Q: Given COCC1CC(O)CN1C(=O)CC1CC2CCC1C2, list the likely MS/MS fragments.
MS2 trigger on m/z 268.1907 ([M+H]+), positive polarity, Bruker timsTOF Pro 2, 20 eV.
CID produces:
MAJOR [> 30 %]: [268.191 [C15H26NO3+],132.103 [C6H14NO2+]]
MODERATE [5–30 %]: [236.166 [C14H22NO2+],109.103 [C8H13+],100.076 [C5H10NO+]]
MINOR [≤ 5 %]: [137.097 [C9H13O+],114.092 [C6H12NO+]]
Ion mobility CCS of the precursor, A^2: 163.9
